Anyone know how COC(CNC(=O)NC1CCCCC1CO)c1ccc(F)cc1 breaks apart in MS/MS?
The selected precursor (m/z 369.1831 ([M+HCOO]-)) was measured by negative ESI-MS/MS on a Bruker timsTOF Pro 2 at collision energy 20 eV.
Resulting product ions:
323.1782(1000)
171.1140(223)
136.0576(218)
369.1823(197)
154.0876(121)
291.1515(89)
CCS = 189.0
